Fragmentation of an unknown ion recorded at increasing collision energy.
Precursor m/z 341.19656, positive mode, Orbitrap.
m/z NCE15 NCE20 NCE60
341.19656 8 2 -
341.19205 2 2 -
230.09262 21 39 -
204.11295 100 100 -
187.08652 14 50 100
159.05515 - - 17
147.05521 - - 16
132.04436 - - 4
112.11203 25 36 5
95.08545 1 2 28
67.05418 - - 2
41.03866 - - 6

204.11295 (C11H14N3O+) dominates at low energy and 187.08652 (C11H11N2O+) at high energy.
1. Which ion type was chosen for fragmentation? [M+H]+
2. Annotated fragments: 230.09262 C12H12N3O2+, 204.11295 C11H14N3O+, 187.08652 C11H11N2O+, 159.05515 C9H7N2O+, 147.05521 C8H7N2O+, 112.11203 C7H14N+, 95.08545 C7H11+
3. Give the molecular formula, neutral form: C19H24N4O2
4. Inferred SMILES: CC(Cn1ncc2ccccc2c1=O)NC(=O)NC1CC2CCC1C2
